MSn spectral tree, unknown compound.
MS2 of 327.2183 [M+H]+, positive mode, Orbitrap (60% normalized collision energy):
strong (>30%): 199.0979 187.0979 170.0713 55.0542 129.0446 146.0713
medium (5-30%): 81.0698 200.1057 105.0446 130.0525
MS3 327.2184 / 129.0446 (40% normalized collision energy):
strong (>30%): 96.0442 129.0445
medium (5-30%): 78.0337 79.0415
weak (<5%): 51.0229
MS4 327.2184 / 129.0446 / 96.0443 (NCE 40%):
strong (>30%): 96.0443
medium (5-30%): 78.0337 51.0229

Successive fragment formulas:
C19H27N4O+, minus C11H22N2O gives C8H5N2+
What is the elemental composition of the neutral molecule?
C19H26N4O
Structure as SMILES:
n1c(-c2ccccn2)cc(NCCC2CC(C)OC(C)C2)nc1C
